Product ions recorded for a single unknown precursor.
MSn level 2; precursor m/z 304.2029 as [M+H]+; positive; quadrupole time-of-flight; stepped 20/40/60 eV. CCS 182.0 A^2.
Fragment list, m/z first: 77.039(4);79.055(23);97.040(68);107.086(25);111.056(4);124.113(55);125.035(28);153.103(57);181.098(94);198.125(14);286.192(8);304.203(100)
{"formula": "C17H25N3O2", "smiles": "CC(C)Cn1[nH]c(CC(=O)NC2C3C4CCC(C4)C23)cc1=O"}
